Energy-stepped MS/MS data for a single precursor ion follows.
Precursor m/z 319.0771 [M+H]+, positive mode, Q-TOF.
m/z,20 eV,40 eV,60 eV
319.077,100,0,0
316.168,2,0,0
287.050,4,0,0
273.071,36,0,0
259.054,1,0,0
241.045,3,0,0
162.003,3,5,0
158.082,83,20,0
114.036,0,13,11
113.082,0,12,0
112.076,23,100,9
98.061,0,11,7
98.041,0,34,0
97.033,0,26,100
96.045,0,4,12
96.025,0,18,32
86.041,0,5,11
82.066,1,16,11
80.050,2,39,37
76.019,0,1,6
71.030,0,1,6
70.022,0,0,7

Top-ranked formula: C12H15FN2O5S. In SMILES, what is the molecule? COCC1(C(=O)O)CCCN1S(=O)(=O)c1cncc(F)c1.
